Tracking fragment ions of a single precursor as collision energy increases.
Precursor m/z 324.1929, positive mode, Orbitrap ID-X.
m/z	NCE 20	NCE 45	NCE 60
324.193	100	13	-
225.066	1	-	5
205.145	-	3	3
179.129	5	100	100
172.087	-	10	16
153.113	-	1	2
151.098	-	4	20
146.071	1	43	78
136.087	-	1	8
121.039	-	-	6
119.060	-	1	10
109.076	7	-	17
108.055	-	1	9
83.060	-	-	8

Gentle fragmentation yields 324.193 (C17H22N7+) as the main ion, while stronger fragmentation makes 179.129 (C9H15N4+) the main ion.
1. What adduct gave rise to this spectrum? [M+H]+
2. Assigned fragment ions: 179.129 C9H15N4+, 172.087 C10H10N3+, 151.098 C7H11N4+, 146.071 C8H8N3+
3. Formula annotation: C17H21N7
4. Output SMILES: C(#N)c1ccnc(N2CCN(c3nc(C)cc(NCC)n3)CC2)c1
